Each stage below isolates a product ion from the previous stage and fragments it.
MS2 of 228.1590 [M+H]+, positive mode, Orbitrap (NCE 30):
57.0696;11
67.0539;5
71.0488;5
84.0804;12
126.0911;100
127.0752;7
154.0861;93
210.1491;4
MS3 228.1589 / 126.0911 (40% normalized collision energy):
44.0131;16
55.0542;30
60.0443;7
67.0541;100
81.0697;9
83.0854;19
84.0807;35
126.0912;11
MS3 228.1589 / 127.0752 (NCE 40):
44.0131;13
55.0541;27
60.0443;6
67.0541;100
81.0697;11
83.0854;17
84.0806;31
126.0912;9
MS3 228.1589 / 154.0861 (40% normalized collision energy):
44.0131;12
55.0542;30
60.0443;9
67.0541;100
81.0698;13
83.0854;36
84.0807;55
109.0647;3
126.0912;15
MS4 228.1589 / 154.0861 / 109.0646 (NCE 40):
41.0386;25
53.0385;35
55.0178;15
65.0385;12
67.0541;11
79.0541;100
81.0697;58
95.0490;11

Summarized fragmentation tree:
C12H22NO3+, minus C5H10O2 gives C7H12NO+
C12H22NO3+, minus C5H11NO gives C7H11O2+
C12H22NO3+, minus C4H10O gives C8H12NO2+, minus CH3NO gives C7H9O+
FORMULA: C12H21NO3
SMILES: CC(C)(C)NC(=O)CC1(C(=O)O)CCCC1
